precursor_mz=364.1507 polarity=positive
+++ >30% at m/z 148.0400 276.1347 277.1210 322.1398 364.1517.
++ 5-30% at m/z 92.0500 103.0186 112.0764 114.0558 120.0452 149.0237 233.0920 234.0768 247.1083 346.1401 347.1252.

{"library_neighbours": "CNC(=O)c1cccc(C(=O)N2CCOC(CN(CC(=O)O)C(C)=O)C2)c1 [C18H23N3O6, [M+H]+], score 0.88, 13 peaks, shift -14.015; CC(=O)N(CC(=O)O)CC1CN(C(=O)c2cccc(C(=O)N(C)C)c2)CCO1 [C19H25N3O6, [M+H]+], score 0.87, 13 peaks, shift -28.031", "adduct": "[M+H]+", "candidate_formulas": "C10H21N9O4S (-0.8 ppm), C17H21N3O6 (+1.1 ppm), C18H17N7O2 (-2.6 ppm); 81 CHNOPSFCl formulas within 10 ppm", "formula": "C17H21N3O6", "neutral_losses": "H3N (ammonia) to 347.1252, H2O (water) to 346.1401, C2H2O (ketene) to 322.1398", "smiles": "CC(=O)N(CC(=O)O)CC1CN(C(=O)c2cccc(C(N)=O)c2)CCO1", "instrument": "Bruker timsTOF Pro 2", "collision_energy": "stepped 20/40/60 eV", "ccs": "180.6"}
